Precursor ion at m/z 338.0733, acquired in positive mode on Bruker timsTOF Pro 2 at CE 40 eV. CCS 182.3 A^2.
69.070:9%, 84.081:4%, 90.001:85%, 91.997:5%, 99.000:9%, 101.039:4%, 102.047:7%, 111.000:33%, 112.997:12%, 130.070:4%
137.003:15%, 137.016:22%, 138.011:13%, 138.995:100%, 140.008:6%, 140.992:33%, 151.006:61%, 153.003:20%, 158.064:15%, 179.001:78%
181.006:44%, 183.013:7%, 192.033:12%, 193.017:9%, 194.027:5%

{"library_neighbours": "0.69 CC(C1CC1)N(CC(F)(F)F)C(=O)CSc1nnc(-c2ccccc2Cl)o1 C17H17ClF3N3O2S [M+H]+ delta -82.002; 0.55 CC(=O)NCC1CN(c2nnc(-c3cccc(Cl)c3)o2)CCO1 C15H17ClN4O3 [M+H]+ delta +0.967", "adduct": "[M+H]+", "formula": "C15H16ClN3O2S", "precursor_ion": "C15H17ClN3O2S+", "fragments": "179.001 C8H4ClN2O+; 151.006 C7H4ClN2+; 90.001 C2H4NOS+", "smiles": "O=C(CSc1nnc(-c2ccccc2Cl)o1)NC1CCCC1"}
